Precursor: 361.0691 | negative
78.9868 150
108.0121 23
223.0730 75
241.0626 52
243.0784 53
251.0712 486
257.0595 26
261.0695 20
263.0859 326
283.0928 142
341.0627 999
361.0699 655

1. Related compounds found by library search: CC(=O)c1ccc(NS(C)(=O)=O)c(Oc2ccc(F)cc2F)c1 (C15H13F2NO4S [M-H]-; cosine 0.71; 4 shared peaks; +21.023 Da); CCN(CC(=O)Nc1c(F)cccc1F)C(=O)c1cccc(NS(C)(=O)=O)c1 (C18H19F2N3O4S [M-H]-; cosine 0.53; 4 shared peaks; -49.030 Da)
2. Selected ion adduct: [M-H]-
3. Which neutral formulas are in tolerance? C11H17F3N2O6S (+1.2 ppm), C12H18F4N2O2S2 (+5.0 ppm), C14H20ClN2O5P (-9.6 ppm), C12H16ClFN6O2S (+9.9 ppm); 141 CHNOPSFCl formulas within 10 ppm
4. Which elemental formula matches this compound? C11H17F3N2O6S
5. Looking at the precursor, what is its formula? C11H16F3N2O6S-
6. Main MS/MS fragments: 341.0627 C11H15F2N2O6S-, 283.0928 C10H14F3N2O4-, 251.0712 C8H15N2O5S-, 243.0784 C8H14F3N2OS-, 78.9868 CH3O2S-
7. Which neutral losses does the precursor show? FH (hydrogen fluoride) to 341.0627
8. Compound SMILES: CS(=O)(=O)N(CC(=O)O)CC1CN(C(=O)CC(F)(F)F)CCO1
9. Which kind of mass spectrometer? Bruker timsTOF Pro 2
10. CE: 20 eV
11. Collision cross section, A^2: 169.1
